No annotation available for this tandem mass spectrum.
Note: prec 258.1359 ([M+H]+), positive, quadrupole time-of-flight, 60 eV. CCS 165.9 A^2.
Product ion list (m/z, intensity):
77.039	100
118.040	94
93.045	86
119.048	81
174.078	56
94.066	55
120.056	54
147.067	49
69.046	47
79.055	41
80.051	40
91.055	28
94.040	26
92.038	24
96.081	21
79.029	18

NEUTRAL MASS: 257.1277
PRECURSOR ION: C13H16N5O+
FRAGMENTS: 174.078 C8H8N5+, 118.040 C6H4N3+, 77.039 C6H5+
FORMULA: C13H15N5O
RDBE: 9
GROUPS: alcohol; aniline nitrogen; pyrrolidine; imidazole; pyrimidine
SMILES: OC1CN(c2cc(-n3ccnc3)ncn2)CC12CC2
